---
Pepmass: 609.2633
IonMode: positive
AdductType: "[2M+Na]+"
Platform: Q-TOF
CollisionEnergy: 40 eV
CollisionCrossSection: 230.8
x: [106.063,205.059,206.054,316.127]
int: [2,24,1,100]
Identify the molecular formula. C14H19N3O4
Assign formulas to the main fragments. 316.127 C14H19N3NaO4+
Which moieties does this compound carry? carboxylic acid, amide, piperidine
Elucidated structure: C1CCCC(C(=O)O)N1C(=O)CCc1nc(C2CC2)no1
Proper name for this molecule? 1-[3-(3-cyclopropyl-1,2,4-oxadiazol-5-yl)propanoyl]piperidine-2-carboxylic acid
